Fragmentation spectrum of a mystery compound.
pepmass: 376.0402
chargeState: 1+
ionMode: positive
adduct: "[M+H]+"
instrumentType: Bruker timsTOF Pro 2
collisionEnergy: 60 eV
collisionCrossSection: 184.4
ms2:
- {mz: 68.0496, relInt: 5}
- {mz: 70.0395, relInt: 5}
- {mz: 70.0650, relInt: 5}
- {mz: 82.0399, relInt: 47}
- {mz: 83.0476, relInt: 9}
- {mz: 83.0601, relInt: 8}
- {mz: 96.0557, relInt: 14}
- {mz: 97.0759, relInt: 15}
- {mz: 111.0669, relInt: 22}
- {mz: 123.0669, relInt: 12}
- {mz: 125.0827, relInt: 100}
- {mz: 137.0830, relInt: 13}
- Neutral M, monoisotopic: 375.0324
- Precursor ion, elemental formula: C13H16Cl2N5O2S+
- Which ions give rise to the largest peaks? 125.0827 C5H9N4+; 111.0669 C4H7N4+; 97.0759 C5H9N2+; 96.0557 C4H6N3+; 82.0399 C3H4N3+
- m/z 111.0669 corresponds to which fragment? C4H7N4+
- How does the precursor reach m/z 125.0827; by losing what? C8H7Cl2NO2S
- From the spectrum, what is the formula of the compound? C13H15Cl2N5O2S
- Index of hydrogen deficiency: 8
- Present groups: tertiary amine, sulfonamide, benzene ring, piperazine, aryl chloride
- Elucidated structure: O=S(=O)(c1cc(Cl)ccc1Cl)N1CCN(Cc2nc[nH]n2)CC1
